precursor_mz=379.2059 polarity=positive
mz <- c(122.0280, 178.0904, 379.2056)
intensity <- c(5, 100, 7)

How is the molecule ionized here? [M+H]+. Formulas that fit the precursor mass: C20H30N2O3S (+2.4 ppm), C16H29F2N4O2P (-2.6 ppm), C19H33Cl2FN2 (-4.9 ppm), C11H27N10O3P (-5.0 ppm); 58 CHNOPSFCl formulas within 10 ppm. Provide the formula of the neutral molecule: C20H30N2O3S. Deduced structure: CC1(C)CCN(C(=O)NCC2CCCC2c2ccccc2)CCS1(=O)=O. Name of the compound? 7,7-dimethyl-1,1-dioxo-N-[(2-phenylcyclopentyl)methyl]-1lambda6,4-thiazepane-4-carboxamide. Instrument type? Bruker timsTOF Pro 2. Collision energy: 20 eV. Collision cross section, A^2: 187.4.
